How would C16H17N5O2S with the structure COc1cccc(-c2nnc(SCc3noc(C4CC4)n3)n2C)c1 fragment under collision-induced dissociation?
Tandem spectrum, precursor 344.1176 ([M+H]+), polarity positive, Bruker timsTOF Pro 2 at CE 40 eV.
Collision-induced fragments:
mz = 68.0500, int = 0.03
mz = 69.0339, int = 0.07
mz = 133.0530, int = 0.10
mz = 134.0606, int = 0.07
mz = 148.0764, int = 0.24
mz = 161.0716, int = 0.05
mz = 163.0872, int = 0.03
mz = 179.0517, int = 0.03
mz = 188.0822, int = 0.03
mz = 190.0980, int = 0.06
mz = 191.0516, int = 0.07
mz = 206.0389, int = 0.07
mz = 207.0462, int = 0.09
mz = 220.0547, int = 0.71
mz = 222.0701, int = 1.00
mz = 224.0668, int = 0.06
mz = 234.0694, int = 0.03
mz = 276.0909, int = 0.09
mz = 277.0841, int = 0.03
mz = 344.1177, int = 0.04
CCS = 184.0
